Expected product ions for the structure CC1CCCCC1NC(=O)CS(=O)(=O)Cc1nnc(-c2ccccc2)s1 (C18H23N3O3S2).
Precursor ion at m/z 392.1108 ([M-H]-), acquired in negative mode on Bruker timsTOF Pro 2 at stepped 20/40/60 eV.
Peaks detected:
TALL (> 30 %): 160.036, 175.035, 189.049, 253.011, 392.111
SHORT (≤ 5 %): 135.015, 159.025, 159.029
CCS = 192.0
